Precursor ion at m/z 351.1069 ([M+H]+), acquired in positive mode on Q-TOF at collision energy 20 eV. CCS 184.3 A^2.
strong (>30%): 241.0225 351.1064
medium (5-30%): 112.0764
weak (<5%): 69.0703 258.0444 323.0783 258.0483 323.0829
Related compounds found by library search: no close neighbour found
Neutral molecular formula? C16H13F3N4O2
Elemental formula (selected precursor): C16H14F3N4O2+
Structure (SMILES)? FC(F)(F)c1nc(-c2ccc(-c3nc(C4CCCC4)no3)cc2)no1
Compound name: 3-cyclopentyl-5-{4-[5-(trifluoromethyl)-1,2,4-oxadiazol-3-yl]phenyl}-1,2,4-oxadiazole
